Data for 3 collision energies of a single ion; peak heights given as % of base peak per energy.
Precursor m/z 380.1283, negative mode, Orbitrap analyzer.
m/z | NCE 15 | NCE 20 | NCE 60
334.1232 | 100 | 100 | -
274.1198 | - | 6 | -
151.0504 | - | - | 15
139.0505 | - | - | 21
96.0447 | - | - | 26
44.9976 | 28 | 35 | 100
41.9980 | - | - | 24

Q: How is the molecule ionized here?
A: [M+HCOO]-
Q: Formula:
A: C16H21N3O3S
Q: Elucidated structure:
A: Cc1noc(C)c1C(=O)NCC(c1ccoc1)N1CCSCC1
